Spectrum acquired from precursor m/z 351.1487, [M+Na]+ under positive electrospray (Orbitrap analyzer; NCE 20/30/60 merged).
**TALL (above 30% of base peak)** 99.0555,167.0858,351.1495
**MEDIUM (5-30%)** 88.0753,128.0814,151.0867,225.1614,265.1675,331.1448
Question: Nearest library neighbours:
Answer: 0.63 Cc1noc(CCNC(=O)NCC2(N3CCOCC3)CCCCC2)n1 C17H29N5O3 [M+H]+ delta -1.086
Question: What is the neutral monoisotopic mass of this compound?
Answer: 328.1587
Question: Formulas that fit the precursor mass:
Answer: C10H24N4O8 (+0.2 ppm), C14H24F4N2S (-0.5 ppm), C19H21FN2O2 (+2.4 ppm), C9H19F3N8O2 (+3.6 ppm), C19H24N2OS (-4.4 ppm); 23 CHNOPSFCl formulas within 5 ppm
Question: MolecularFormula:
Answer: C19H21FN2O2
Question: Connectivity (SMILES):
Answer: CC(NC(=O)C(c1ccccc1)c1ccccc1)C(=O)NCCF
